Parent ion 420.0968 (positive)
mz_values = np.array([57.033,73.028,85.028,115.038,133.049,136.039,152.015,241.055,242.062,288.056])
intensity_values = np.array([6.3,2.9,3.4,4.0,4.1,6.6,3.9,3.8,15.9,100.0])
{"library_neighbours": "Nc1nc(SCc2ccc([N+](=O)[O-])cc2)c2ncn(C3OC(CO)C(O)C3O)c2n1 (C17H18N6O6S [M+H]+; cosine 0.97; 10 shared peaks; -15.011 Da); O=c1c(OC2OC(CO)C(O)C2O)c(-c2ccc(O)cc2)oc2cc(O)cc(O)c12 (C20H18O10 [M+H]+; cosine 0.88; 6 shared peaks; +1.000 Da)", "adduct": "[M+H]+", "neutral_mass": "419.0900", "formula": "C17H17N5O6S", "precursor_ion": "C17H18N5O6S+", "rdbe": "12", "smiles": "O=[N+]([O-])c1ccc(CSc2ncnc3c2ncn3C2OC(CO)C(O)C2O)cc1", "instrument": "Orbitrap ID-X", "collision_energy": "NCE 30%"}
